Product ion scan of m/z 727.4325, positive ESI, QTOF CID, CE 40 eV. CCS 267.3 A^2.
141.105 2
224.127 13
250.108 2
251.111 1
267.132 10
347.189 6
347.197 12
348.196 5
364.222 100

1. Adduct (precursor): [2M+H]+
2. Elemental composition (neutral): C17H28F3N3O2
3. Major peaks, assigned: 267.132 C11H18F3N2O2+
4. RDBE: 4
5. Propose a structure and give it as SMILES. NCC1CCC(NC(=O)N2CCC(C(F)(F)F)C3(CCOCC3)C2)C1
